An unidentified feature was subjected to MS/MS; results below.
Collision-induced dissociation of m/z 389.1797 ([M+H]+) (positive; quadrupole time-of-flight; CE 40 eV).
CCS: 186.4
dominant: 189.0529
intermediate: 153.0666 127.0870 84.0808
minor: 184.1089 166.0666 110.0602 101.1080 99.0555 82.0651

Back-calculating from [M+H]+, 389.1797 - 1.0073 yields a neutral mass of 388.1724 Da.
Formula: C17H23F3N4O3, +0.5 ppm, RDBE 7 (one of 100 candidates at 10 ppm).
Main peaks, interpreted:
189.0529 C9H8F3O+, loss of C8H16N4O2
127.0870 C6H11N2O+, loss of C11H13F3N2O2
84.0808 C5H10N+, loss of C12H14F3N3O3; tetrahydropyridinium (piperidine type)
In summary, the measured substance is CNC(=O)NC1CCN(C(=O)NCc2ccc(OC)cc2C(F)(F)F)CC1, of composition C17H23F3N4O3.
